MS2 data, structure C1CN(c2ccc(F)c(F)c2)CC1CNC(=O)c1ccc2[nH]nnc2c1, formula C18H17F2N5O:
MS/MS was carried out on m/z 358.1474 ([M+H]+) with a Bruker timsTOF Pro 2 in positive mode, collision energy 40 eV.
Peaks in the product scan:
# M/Z;Relative intensity %
90.034;20
118.029;79
142.047;4
146.036;100
148.051;4
194.078;4
196.094;8
213.120;2
Ion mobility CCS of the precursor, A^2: 185.4
